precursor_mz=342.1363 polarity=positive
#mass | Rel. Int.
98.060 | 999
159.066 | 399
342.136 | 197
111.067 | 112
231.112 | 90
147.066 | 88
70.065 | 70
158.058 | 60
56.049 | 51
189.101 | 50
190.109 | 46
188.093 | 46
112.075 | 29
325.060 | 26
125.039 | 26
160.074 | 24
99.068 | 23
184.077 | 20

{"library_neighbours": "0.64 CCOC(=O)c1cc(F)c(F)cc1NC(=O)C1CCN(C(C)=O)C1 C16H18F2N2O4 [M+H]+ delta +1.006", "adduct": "[M+H]+", "formula": "C17H16FN5O2", "precursor_ion": "C17H17FN5O2+", "smiles": "CN(C(=O)COc1ccc(F)cc1)C1CN(c2nccnc2C#N)C1", "instrument": "Orbitrap ID-X", "collision_energy": "NCE 30%"}
